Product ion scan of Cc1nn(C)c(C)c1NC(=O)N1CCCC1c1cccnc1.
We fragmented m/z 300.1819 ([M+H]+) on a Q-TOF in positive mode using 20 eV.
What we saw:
abundant: 149.1082 [C9H13N2+] / 152.0828 [C7H10N3O+] / 300.1825 [C16H22N5O+]. low abundance: 132.0819 [C9H10N+].
CCS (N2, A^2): 174.3
